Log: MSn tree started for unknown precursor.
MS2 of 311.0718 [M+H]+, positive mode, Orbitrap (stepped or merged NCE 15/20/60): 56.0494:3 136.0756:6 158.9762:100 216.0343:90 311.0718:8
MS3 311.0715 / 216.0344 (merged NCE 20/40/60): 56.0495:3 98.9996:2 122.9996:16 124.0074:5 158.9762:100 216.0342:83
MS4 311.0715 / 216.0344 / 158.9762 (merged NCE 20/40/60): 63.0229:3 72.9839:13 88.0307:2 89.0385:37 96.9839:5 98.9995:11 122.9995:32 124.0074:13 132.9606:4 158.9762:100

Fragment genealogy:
C15H17Cl2N2O+, minus C5H5NO gives C10H12Cl2N+, minus C3H7N gives C7H5Cl2+
{"formula": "C15H16Cl2N2O", "smiles": "Clc1cccc(CNCCCOc2ccccn2)c1Cl", "name": "N-(2,3-dichlorobenzyl)-3-(pyridin-2-yloxy)propan-1-amine"}
